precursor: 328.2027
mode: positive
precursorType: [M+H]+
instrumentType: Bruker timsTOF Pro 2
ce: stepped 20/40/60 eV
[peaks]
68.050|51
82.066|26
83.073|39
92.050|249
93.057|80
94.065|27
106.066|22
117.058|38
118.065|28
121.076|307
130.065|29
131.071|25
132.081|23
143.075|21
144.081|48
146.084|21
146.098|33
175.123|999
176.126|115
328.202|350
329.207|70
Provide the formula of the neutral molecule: C19H25N3O2. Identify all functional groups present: methoxy, tertiary amine, aniline nitrogen, benzene ring, pyridine, piperidine. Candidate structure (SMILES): COc1cc(NC2CCN(Cc3ccccn3)CC2)cc(OC)c1.
